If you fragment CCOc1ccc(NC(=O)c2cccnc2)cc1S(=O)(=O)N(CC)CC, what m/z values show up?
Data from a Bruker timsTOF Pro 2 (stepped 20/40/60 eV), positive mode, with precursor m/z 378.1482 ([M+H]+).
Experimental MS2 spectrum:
72.081;18 (C4H10N+)
78.034;41 (C5H4N+)
80.049;7 (C5H6N+)
106.029;87 (C6H4NO+)
134.060;4 (C8H8NO+)
135.068;3 (C8H9NO+)
137.060;2
197.072;10 (C12H9N2O+)
213.066;3 (C12H9N2O2+)
223.087;4 (C14H11N2O+)
241.098;50 (C14H13N2O2+)
261.033;19 (C12H9N2O3S+)
305.060;2 (C14H13N2O4S+)
350.117;8 (C16H20N3O4S+)
378.149;100 (C18H24N3O4S+)
CCS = 184.0
